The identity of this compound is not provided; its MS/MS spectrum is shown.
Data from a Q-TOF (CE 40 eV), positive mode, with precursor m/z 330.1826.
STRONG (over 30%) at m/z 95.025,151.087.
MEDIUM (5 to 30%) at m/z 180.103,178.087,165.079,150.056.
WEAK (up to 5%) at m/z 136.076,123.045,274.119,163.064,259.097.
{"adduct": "[M+H]+", "formula": "C18H23N3O3", "smiles": "COc1ccc2c(c1)N(C(=O)c1cnn(CC(C)C)c1)CC(C)O2"}
